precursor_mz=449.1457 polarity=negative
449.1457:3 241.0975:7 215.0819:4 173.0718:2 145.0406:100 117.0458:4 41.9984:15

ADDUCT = [M-H]-
FORMULA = C23H22N4O6
FRAGMENTS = 241.0975 C14H13N2O2-; 215.0819 C12H11N2O2-; 145.0406 C8H5N2O-; 117.0458 C7H5N2-; 41.9984 CNO-
SMILES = C12N(C(=O)C(C)(C)N1O)c1ccccc1C2(O)CC(C(=O)O)n1cnc2ccccc2c1=O
INSTRUMENT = Orbitrap ID-X, MSn scans merged into one pseudo-MS2
COLLISION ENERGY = merged NCE 20/30/40/60
